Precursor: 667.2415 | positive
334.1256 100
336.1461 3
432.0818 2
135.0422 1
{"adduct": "[2M+H]+", "formula": "C18H17F2NO3", "instrument": "Bruker timsTOF Pro 2", "collision_energy": "20 eV", "ccs": "233.4"}
